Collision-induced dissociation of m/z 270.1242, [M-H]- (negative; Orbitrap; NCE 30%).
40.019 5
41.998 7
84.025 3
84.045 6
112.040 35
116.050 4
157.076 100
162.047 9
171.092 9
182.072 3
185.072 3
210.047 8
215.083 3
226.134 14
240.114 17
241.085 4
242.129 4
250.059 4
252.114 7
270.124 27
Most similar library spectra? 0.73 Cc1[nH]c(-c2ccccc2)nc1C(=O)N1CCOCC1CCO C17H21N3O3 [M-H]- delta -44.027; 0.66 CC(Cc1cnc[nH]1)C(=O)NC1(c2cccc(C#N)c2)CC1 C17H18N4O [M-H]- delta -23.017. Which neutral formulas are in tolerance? C12H21ClF3N (+0.1 ppm), C7H21N5O4S (+0.2 ppm), C10H18ClN7 (+0.9 ppm), C15H17N3O2 (-2.2 ppm), C8H14FN9O (+3.5 ppm); 8 CHNOPSFCl formulas within 5 ppm. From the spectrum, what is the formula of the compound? C15H17N3O2. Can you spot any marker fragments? 41.998 = cyanate. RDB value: 9. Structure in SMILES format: Cc1ccc(-c2cc(C(=O)NC3(CO)CC3)[nH]n2)cc1.
